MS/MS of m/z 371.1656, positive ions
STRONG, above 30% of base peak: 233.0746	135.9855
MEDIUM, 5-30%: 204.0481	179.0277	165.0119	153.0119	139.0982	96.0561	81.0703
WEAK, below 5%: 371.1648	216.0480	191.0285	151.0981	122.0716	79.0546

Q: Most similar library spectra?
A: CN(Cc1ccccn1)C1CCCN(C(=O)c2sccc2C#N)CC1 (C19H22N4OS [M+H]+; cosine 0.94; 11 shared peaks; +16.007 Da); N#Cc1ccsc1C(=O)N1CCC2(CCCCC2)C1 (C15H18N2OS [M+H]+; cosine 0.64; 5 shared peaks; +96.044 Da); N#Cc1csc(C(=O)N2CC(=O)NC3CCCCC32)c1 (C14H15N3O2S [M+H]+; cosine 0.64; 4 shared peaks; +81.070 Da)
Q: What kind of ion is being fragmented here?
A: [M+H]+
Q: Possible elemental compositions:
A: C13H25F2N4O4P (+0.5 ppm), C18H22N6OS (+2.0 ppm), C15H20F6N4 (-2.4 ppm), C14H30N2O5S2 (-3.5 ppm), C14H24F2N2O7 (+8.6 ppm); 83 CHNOPSFCl formulas within 10 ppm
Q: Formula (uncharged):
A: C18H22N6OS
Q: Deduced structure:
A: CN(Cc1nccc(N)n1)C1CCCN(C(=O)c2sccc2C#N)CC1
Q: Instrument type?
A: Bruker timsTOF Pro 2
Q: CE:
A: 40 eV
Q: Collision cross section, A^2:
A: 182.1
